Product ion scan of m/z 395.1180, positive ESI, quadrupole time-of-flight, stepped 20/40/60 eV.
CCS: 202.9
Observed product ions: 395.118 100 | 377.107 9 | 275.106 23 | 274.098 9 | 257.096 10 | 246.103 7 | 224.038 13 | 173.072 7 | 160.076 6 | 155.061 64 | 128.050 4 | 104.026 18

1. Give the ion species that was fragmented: [M+H]+
2. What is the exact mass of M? 394.1100
3. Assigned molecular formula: C20H18N4O3S
4. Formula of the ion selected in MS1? C20H19N4O3S+
5. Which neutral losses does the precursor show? H2O (water) to 377.107
6. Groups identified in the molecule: amide, sulfonamide, benzene ring, pyridine
7. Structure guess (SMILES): O=C(Nc1ccc(-c2ccccn2)cn1)c1ccc(S(=O)(=O)NC2CC2)cc1
